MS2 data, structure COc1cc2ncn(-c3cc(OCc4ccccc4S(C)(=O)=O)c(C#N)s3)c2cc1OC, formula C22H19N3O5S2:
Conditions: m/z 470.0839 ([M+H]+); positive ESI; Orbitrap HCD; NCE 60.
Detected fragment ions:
107.049 292 C7H7O+
163.050 90 C8H7N2O2+
169.032 999 C8H9O2S+
177.066 97 C9H9N2O2+
178.074 208 C9H10N2O2+
179.082 85 C9H11N2O2+
183.079 209
203.082 438
214.061 152
228.077 84
229.085 133
258.034 156
286.029 426
287.037 133
301.052 454
302.060 489
